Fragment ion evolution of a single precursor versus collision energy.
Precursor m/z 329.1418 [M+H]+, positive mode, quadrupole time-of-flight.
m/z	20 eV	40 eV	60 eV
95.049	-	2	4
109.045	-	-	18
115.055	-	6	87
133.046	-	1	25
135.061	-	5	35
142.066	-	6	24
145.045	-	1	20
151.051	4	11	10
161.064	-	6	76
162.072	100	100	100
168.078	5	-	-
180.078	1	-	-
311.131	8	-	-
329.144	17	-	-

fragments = 162.072 C10H9FN+; 161.064 C10H8FN+; 151.051 C7H7N2O2+; 145.045 C10H6F+; 142.066 C10H8N+; 133.046 C9H6F+; 115.055 C9H7+; 109.045 C7H6F+
formula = C17H17FN4O2
smiles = C(CNC(=O)c1c(C)c(C)n[nH]c1=O)c1c[nH]c2ccc(F)cc12
